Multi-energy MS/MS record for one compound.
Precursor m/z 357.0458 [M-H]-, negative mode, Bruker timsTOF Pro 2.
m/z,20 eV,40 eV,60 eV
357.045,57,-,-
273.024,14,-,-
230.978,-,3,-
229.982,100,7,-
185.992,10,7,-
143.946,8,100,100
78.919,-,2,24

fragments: 273.024 C10H14BrN2O2-, 143.946 C4H3BrN-, 78.919 Br-
formula: C14H19BrN2O4
smiles: CC(C)n1cc(Br)cc1C(=O)N1CCOC(CC(=O)O)C1
